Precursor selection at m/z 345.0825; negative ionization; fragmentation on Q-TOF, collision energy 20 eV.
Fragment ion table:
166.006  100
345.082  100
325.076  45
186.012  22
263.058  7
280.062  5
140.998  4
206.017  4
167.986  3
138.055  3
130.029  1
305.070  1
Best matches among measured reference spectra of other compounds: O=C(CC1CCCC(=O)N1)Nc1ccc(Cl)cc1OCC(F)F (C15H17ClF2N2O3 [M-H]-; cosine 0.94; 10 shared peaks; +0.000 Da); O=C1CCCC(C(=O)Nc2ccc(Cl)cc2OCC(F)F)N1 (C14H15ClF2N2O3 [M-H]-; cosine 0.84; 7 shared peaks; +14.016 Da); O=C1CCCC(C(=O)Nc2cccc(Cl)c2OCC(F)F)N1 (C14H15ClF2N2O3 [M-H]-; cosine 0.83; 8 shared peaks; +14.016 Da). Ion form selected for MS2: [M-H]-. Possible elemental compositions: C15H17ClF2N2O3 (+0.6 ppm), C9H18ClF2N6O2P (+3.6 ppm), C13H19ClN4O3S (+9.1 ppm); 100 CHNOPSFCl formulas within 10 ppm. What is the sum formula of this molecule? C15H17ClF2N2O3. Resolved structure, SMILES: O=C(CC1CCCC(=O)N1)Nc1cccc(Cl)c1OCC(F)F.
